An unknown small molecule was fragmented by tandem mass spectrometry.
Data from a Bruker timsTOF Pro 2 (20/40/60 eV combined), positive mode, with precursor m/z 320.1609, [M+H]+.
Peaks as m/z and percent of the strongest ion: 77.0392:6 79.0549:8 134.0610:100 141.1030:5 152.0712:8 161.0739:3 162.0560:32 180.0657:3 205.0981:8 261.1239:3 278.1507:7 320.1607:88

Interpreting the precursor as [M+H]+ gives M = 320.1609 - 1.0073, i.e. 319.1536 Da.
formula_candidates=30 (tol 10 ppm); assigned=C16H21N3O4; error=+1.3 ppm; rdbe=8
With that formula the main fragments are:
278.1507 C14H20N3O3+, loss of ketene (C2H2O)
261.1239 C14H17N2O3+, loss of C2H5NO
205.0981 C11H13N2O2+, loss of C5H9NO2
162.0560 C9H8NO2+, loss of C7H14N2O2
152.0712 C8H10NO2+, loss of C8H12N2O2
141.1030 C7H13N2O+, loss of C9H9NO3
134.0610 C8H8NO+, loss of C8H14N2O3
All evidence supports C16H21N3O4 with the connectivity CC(=O)NCC1CN(C(=O)c2cc3c(cn2)OCCC3)CCO1.
